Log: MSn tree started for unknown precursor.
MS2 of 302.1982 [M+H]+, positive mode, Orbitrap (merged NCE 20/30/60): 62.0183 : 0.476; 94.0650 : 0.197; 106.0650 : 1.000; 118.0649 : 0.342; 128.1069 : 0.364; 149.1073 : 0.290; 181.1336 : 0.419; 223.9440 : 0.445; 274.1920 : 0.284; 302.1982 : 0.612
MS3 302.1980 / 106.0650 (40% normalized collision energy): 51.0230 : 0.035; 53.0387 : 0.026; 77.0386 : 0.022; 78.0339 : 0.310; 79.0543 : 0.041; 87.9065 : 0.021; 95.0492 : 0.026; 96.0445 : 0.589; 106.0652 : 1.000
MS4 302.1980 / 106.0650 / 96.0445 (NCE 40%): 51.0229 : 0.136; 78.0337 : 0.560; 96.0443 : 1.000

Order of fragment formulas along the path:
C16H24N5O+, minus C9H16N4O gives C7H8N+
What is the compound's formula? C16H23N5O
Annotated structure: N1(Cc2cn(CCc3ccccn3)nn2)CCC(OC)CC1
